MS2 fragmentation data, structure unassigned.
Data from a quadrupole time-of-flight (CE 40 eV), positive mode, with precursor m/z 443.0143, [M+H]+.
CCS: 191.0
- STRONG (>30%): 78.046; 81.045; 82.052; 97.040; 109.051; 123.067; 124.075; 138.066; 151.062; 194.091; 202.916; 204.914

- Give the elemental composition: C14H15BrN6O4S
- Annotation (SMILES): COc1ccc(Br)cc1S(=O)(=O)Nc1nnn(Cc2noc(C)n2)c1C
